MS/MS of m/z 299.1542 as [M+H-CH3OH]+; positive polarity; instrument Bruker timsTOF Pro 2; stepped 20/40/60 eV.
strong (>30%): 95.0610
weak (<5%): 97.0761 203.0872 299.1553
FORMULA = C14H26N4O3S
PRECURSOR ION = C13H23N4O2S+
FRAGMENTS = 95.0610 C5H7N2+
SMILES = COC(C)CS(=O)(=O)N1CCCN(Cc2cnn(C)c2)CC1
